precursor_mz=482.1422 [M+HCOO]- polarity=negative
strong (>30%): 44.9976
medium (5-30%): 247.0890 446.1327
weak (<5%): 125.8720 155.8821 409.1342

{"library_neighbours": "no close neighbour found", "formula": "C20H27N3O4S2", "rdbe": "9", "smiles": "Cc1cccc2sc(N(CC3CCCO3)C(=O)C3CCN(S(C)(=O)=O)CC3)nc12", "instrument": "Orbitrap ID-X", "collision_energy": "NCE 20"}
